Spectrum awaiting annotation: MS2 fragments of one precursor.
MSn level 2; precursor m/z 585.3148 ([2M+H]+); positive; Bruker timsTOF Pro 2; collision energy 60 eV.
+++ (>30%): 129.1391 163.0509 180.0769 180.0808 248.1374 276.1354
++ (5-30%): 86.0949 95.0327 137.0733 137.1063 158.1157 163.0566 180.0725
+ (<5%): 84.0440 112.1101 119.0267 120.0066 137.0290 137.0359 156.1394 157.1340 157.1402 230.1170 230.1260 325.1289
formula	C14H20N4O3
name	5-[2-(2-methylpropyl)-3-oxopiperazine-1-carbonyl]-1H-pyrrole-3-carboxamide
smiles	O=C(c1cc(C(N)=O)c[nH]1)N1CCNC(=O)C1CC(C)C
